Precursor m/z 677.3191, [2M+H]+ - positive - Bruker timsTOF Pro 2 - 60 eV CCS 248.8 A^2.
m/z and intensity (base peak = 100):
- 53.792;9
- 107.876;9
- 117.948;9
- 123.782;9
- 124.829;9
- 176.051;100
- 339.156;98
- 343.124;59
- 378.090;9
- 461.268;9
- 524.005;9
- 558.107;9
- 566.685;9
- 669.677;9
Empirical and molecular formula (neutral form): C19H19FN4O
Rings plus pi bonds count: 12
Key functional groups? amide; benzene ring; indole; piperidine; pyrimidine; aryl fluoride
Annotation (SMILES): Cn1cc(C(=O)N2CCC(c3ccncn3)CC2)c2cc(F)ccc21
